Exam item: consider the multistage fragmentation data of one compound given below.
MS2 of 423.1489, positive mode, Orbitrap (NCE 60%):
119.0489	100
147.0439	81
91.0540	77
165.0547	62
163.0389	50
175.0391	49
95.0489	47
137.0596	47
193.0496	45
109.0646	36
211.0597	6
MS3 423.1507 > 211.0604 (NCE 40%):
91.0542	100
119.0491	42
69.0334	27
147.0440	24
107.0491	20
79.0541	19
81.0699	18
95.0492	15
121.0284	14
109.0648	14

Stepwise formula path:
C17H27O12+ -(C7H16O7)-> C10H11O5+
{"adduct": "[M+H]+", "formula": "C17H26O12", "class": "Prenol lipids / Terpene glycosides", "smiles": "COC(=O)C1=COC(OC2OC(CO)C(O)C(O)C2O)C2C(CO)C(O)C(O)C12"}
